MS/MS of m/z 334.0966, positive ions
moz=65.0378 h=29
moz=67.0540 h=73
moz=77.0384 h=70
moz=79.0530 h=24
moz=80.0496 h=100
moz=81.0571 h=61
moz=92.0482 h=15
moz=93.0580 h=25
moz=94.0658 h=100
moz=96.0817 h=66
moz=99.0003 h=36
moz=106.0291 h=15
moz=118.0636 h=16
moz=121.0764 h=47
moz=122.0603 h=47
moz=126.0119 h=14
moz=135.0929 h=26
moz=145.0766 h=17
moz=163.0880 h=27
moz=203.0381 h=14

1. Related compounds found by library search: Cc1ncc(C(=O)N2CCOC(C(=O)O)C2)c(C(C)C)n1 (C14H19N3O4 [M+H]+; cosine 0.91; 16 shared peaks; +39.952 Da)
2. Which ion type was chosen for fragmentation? [M+H]+
3. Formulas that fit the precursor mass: C9H15F4N5O2S (+3.2 ppm), C16H16ClN3O3 (+3.9 ppm), C12H14F3N5OS (+6.6 ppm); 74 CHNOPSFCl formulas within 10 ppm
4. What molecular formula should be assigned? C16H16ClN3O3
5. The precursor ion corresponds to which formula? C16H17ClN3O3+
6. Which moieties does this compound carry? carboxylic acid, amide, benzene ring, pyrimidine, aryl chloride
7. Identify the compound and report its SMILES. c1(C(C)C)nc(C)ncc1C(=O)Nc1ccc(Cl)c(C(=O)O)c1
8. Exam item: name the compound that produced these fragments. 2-chloro-5-[2-methyl-4-(propan-2-yl)pyrimidine-5-amido]benzoic acid
9. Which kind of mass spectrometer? Bruker timsTOF Pro 2
10. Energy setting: 60 eV
11. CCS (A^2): 173.8
